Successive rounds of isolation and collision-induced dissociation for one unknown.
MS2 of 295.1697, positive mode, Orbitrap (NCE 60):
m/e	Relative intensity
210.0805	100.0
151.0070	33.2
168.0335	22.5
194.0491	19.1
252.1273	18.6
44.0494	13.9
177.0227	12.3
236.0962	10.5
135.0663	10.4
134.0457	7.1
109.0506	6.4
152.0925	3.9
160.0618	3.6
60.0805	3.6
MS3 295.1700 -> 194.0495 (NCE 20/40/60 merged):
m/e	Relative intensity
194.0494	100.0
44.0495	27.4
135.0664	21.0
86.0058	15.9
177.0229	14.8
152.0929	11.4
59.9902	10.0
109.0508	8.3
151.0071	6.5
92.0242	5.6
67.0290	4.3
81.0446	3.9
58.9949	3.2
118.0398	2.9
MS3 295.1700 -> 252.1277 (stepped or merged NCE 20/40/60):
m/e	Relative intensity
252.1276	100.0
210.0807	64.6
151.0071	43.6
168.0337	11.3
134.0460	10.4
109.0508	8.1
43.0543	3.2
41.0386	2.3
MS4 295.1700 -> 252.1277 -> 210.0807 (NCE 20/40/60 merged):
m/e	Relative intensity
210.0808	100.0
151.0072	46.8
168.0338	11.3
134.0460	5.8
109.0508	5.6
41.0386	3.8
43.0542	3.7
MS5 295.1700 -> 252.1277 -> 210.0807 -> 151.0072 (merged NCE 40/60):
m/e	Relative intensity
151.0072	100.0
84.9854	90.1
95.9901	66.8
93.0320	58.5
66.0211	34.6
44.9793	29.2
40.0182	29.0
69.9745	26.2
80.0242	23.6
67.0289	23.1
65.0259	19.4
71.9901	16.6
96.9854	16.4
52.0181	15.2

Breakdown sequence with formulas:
C13H23N6S+ -(C6H15N)-> C7H8N5S+
C13H23N6S+ -(C2H5N)-> C11H18N5S+ -(C3H6)-> C8H12N5S+ -(C3H9N)-> C5H3N4S+
{"adduct": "[M+H]+", "formula": "C13H22N6S", "smiles": "C(CC)Nc1nc(SCCC)nc2c1cnn2CCN"}
